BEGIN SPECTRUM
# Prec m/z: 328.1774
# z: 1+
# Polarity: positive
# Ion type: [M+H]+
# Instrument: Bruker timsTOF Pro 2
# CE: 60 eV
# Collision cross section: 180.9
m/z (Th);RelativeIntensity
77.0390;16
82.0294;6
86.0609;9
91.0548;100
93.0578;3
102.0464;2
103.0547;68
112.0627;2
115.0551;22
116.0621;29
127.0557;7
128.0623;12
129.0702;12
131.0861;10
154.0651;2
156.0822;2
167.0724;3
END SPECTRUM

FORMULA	C17H21N5O2
RDBE	10
SMILES	CN(C)C(=O)Cn1cc(C(=O)NCC2(c3ccccc3)CC2)nn1
